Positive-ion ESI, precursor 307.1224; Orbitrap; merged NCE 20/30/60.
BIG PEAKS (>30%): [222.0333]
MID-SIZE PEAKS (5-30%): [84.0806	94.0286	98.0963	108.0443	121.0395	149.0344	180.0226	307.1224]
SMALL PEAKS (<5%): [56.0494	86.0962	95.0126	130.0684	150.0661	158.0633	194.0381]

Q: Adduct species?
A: [M+H]+
Q: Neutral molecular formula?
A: C14H18N4O2S
Q: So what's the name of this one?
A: 5-(2-furyl)-4-methyl-4H-1,2,4-triazol-3-yl 2-oxo-2-(1-piperidinyl)ethyl sulfide
Q: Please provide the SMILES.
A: Cn1c(SCC(=O)N2CCCCC2)nnc1-c1ccco1
